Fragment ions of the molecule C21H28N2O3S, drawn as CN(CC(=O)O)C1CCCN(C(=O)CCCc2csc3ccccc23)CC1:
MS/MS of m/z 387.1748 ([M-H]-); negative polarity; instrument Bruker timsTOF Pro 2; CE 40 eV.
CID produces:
(147.027 27) "C9H7S-"
(159.027 4) "C10H7S-"
(175.059 23) "C11H11S-"
(183.152 9)
(185.129 100) "C9H17N2O2-"
(195.150 6) "C11H19N2O-"
(300.142 2) "C18H22NOS-"
(343.183 31) "C20H27N2OS-"
(387.174 49) "C21H27N2O3S-"
Ion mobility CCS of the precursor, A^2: 205.9
